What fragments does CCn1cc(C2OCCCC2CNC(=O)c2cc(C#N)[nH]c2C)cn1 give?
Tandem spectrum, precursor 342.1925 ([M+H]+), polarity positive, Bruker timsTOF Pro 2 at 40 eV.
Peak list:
81.045 4 C4H5N2+
94.065 6 C6H8N+
97.065 5 C6H9O+
97.077 4 C5H9N2+
107.063 7
108.081 4
109.077 27 C6H9N2+
121.078 9 C7H9N2+
122.097 4
123.093 3 C7H11N2+
132.082 4 C9H10N+
133.040 57 C7H5N2O+
135.092 10 C8H11N2+
137.109 3 C8H13N2+
147.093 5 C9H11N2+
149.108 66 C9H13N2+
163.124 10 C10H15N2+
175.124 9 C11H15N2+
181.134 100 C10H17N2O+
193.134 23 C11H17N2O+
